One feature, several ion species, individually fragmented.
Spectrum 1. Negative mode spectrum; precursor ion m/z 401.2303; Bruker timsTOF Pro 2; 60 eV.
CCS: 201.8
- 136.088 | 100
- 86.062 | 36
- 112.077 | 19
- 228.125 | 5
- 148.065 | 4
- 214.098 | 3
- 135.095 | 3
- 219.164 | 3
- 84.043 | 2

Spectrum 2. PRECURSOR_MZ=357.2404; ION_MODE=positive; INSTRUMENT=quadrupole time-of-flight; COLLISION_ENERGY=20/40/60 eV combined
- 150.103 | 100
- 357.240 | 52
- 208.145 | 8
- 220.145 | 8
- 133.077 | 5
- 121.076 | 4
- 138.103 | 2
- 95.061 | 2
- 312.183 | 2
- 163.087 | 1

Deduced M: 356.2321 from 401.2303 as [M+HCOO]-, 356.2331 from 357.2404 as [M+H]+.
- Predicted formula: C19H28N6O
- Fragmentation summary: from the [M+H]+ precursor, 220.145 C12H18N3O+; 208.145 C11H18N3O+; 150.103 C8H12N3+; 133.077 C8H9N2+; 121.076 C7H9N2+
- Candidate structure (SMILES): CCc1nc(C)cc(NCC2CCC(=O)N(CC)C2c2cnn(C)c2)n1
